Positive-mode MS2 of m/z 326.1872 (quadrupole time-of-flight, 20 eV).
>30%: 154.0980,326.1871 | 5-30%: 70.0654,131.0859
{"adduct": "[M+H]+", "formula": "C19H23N3O2", "fragments": "154.0980 C7H12N3O+, 131.0859 C10H11+, 70.0654 C4H8N+", "name": "1-[2-(5-methyl-1,2,4-oxadiazol-3-yl)pyrrolidin-1-yl]-2-(1,2,3,4-tetrahydronaphthalen-1-yl)ethan-1-one", "smiles": "Cc1nc(C2CCCN2C(=O)CC2CCCc3ccccc32)no1"}
